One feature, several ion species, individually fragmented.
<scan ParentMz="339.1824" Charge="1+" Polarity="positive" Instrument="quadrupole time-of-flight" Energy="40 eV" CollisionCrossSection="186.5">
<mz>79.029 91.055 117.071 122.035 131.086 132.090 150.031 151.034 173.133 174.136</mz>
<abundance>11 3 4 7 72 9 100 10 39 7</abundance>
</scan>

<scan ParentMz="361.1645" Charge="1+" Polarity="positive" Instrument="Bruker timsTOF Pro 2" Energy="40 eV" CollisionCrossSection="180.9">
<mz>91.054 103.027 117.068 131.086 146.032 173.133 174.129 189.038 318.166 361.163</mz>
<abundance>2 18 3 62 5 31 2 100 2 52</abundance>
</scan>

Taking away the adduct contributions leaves 338.1751 from 339.1824 as [M+H]+; 338.1753 from 361.1645 as [M+Na]+.
Question: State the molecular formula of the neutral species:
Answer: C19H22N4O2
Question: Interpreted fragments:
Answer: from the [M+Na]+ precursor, 189.038 C6H6N4NaO2+, 173.133 C13H17+, 146.032 C5H5N3NaO+, 131.086 C10H11+, 103.027 C4H4N2Na+
Question: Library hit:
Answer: N2-[(1R)-7-(propan-2-yl)-1,2,3,4-tetrahydronaphthalen-1-yl]pyrazine-2,3-dicarboxamide
Question: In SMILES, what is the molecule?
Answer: CC(C)c1ccc2c(c1)C(NC(=O)c1nccnc1C(N)=O)CCC2
